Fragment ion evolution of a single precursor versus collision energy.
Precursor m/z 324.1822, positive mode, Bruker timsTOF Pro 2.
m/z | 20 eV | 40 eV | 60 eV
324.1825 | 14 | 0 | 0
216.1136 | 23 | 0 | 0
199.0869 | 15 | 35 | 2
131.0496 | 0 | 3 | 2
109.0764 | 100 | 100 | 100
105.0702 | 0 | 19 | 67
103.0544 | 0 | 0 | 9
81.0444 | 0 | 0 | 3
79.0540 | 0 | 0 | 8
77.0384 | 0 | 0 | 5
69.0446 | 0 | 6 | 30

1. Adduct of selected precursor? [M+H]+
2. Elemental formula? C18H21N5O
3. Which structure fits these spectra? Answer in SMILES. CC(C)(NC(=O)c1ccn(CCc2ccccc2)n1)c1ncc[nH]1
